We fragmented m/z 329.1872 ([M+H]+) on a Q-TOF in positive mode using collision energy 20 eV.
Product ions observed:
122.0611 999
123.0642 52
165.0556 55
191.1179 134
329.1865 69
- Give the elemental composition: C19H24N2O3
- Compound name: 2-[2-(3,4-dimethoxyphenyl)pyrrolidine-1-carbonyl]-1,5-dimethyl-1H-pyrrole
- Output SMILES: COc1ccc(C2CCCN2C(=O)c2ccc(C)n2C)cc1OC
